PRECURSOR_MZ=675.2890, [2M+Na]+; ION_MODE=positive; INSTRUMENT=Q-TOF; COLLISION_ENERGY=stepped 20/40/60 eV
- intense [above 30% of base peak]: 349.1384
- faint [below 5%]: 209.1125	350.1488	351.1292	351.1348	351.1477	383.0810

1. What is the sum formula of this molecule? C16H18N6O2
2. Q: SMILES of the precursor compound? O=C(NC1CC(Cn2cccn2)CC1O)c1ccc2ncnn2c1
3. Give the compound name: rac-N-[(1R,2R)-2-hydroxy-4-[(1H-pyrazol-1-yl)methyl]cyclopentyl]-[1,2,4]triazolo[1,5-a]pyridine-6-carboxamide
